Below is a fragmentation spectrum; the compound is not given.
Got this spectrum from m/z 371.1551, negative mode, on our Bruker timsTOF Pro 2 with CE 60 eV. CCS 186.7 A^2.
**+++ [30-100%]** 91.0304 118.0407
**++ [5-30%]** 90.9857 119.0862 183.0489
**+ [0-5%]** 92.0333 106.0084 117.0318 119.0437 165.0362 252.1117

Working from [M-H]-: M = 371.1551 + 1.0073 = 372.1624 Da.
formula_candidates=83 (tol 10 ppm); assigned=C19H24N4O2S; error=+1.0 ppm; rdbe=10
Diagnostic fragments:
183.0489 C9H11O2S-, loss of C10H12N4
119.0862 C9H11-, loss of C10H12N4O2S
118.0407 C6H4N3-, loss of C13H19NO2S
Rough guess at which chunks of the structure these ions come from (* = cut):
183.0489 *S(=O)(=O)c1c(C)cc(C)cc1C
119.0862 *c1c(C)cc(C)cc1C
118.0407 *c1nnc2ccccn12
All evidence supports C19H24N4O2S with the connectivity C(CCC)(NS(=O)(=O)c1c(C)cc(C)cc1C)c1nnc2ccccn12.
